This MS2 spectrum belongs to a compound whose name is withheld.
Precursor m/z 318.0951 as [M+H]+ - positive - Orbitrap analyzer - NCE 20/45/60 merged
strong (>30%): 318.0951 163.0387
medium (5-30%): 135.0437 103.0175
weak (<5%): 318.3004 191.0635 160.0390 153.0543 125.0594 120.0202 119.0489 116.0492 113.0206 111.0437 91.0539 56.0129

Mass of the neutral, [M+H]+ basis: 318.0951 - 1.0073 = 317.0878 Da
28 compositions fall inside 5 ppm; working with C14H14F3NO4 (+1.0 ppm; RDBE 7).
Peak-by-peak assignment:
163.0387 C9H7O3+, loss of C5H8F3NO
135.0437 C8H7O2+, loss of C6H8F3NO2
116.0492 C8H6N+, loss of C6H9F3O4
113.0206 C3H4F3O+, loss of C11H11NO3
103.0175 C7H3O+, loss of C7H12F3NO3
91.0539 C7H7+, loss of C7H8F3NO4
56.0129 C2H2NO+, loss of C12H13F3O3
Assign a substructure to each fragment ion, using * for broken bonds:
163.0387 *C(=O)c1ccc(C(=O)OC)cc1
135.0437 *c1ccc(C(=O)OC)cc1
113.0206 *C(*)OCC(F)(F)F
Final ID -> COC(=O)c1ccc(C(=O)N2CC(OCC(F)(F)F)C2)cc1 | C14H14F3NO4
